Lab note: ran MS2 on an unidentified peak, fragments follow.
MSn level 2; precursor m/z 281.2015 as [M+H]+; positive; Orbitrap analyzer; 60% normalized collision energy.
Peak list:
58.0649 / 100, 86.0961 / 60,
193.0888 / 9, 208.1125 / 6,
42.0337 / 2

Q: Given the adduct [M+H]+, what is the neutral mass? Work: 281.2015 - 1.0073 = 280.1942 Da.
4 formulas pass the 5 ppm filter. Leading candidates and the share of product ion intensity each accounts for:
C19H24N2 +1.0 ppm, 100%
C9H22F2N8 +2.4 ppm, 95%
C11H28N4O2S +3.3 ppm, 97%
Since C19H24N2 explains more fragment intensity than any rival, it was chosen (+1.0 ppm, RDBE 9).
Observed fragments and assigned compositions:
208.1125 C15H14N+, loss of C4H11N
193.0888 C14H11N+, loss of C5H14N
86.0961 C5H12N+, loss of C14H13N
58.0649 C3H8N+, loss of C16H17N; dimethyliminium
The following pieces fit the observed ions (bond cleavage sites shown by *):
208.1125 *CN1c2ccccc2CCc2ccccc21
193.0888 *N1c2ccccc2CCc2ccccc21
86.0961 *CCCN(C)C
58.0649 *CN(C)C
Solution: imipramine (C19H24N2), SMILES CN(C)CCCN1c2ccccc2CCc2ccccc21.
Which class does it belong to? Organoheterocyclic compounds > Benzazepines > Dibenzazepines
